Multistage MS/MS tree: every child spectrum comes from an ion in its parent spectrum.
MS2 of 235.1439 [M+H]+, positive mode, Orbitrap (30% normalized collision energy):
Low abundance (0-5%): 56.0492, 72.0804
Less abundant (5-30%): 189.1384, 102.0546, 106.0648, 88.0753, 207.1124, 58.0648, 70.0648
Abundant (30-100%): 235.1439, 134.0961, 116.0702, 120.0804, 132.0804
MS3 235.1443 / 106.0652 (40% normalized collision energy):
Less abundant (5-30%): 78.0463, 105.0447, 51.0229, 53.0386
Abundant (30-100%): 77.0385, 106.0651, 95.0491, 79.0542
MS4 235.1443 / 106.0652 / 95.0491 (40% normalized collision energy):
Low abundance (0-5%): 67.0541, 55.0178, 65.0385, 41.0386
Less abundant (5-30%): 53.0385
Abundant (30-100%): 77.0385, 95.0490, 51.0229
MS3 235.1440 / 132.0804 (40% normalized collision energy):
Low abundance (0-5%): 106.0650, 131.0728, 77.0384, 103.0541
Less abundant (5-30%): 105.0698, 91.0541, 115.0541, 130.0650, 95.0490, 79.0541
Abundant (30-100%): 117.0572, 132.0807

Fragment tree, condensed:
C13H19N2O2+, minus C6H11NO2 gives C7H8N+
C13H19N2O2+, minus C4H9NO2 gives C9H10N+
Assigned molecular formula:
C13H18N2O2
Propose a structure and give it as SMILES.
O=C(O)CN1CCCN(c2ccccc2)CC1
